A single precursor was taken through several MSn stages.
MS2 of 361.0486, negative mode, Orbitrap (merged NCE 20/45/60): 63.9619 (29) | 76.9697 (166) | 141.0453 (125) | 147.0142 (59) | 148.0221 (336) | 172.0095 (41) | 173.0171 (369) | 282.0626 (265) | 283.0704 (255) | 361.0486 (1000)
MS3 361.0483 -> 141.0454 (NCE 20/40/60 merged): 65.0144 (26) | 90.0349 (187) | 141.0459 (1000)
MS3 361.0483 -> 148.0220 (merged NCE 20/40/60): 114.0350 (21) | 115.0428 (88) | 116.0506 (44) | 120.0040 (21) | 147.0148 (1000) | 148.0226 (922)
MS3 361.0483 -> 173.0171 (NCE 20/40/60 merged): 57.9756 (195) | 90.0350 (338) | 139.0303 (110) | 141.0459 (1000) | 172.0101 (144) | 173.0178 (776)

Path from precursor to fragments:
C17H14FN2O2S2- -(C8H9FO2S)-> C9H5N2S-
adduct	[M-H]-
formula	C17H15FN2O2S2
smiles	CS(=O)(=O)Nc1ccc(-c2csc(Cc3ccc(F)cc3)n2)cc1
